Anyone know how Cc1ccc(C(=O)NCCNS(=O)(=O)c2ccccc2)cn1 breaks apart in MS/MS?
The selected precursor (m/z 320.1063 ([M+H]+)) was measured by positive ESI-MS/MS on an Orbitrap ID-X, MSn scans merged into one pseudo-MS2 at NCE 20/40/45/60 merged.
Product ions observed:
30-100%: 65.0384, 92.0493 [C6H6N+], 120.0441 [C7H6NO+], 320.1061 [C15H18N3O3S+]
5-30%: 51.0229, 93.0570 [C6H7N+], 110.0599, 163.0864 [C9H11N2O+]
0-5%: 42.0338 [C2H4N+], 50.0150, 149.0706 [C8H9N2O+]
